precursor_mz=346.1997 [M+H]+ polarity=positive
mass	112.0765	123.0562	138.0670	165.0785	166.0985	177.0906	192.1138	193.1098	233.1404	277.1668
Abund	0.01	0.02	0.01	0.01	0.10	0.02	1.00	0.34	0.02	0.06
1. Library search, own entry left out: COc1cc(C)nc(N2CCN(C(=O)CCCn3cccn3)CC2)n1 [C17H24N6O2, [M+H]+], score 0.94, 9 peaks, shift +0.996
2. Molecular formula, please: C16H23N7O2
3. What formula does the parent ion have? C16H24N7O2+
4. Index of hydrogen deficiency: 9
5. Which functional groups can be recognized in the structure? amide, methoxy, piperazine, pyrimidine
6. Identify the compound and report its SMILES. COc1cc(C)nc(N2CCN(C(=O)CCCn3cncn3)CC2)n1
7. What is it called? 1-[4-(4-methoxy-6-methylpyrimidin-2-yl)piperazin-1-yl]-4-(1H-1,2,4-triazol-1-yl)butan-1-one
8. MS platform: Bruker timsTOF Pro 2
9. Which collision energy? 40 eV
10. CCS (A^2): 174.8
